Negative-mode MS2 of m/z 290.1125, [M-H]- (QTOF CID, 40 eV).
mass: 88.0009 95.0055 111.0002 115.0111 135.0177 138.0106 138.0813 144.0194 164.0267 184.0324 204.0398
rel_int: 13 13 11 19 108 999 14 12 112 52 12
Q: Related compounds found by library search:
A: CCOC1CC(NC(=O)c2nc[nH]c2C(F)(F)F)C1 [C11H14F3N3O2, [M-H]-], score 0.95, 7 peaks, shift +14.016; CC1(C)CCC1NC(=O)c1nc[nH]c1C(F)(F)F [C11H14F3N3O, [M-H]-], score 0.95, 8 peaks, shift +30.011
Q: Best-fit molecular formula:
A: C12H16F3N3O2
Q: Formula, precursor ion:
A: C12H15F3N3O2-
Q: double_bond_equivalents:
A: 5
Q: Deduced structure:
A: CC(C)OC1CC(NC(=O)c2nc[nH]c2C(F)(F)F)C1
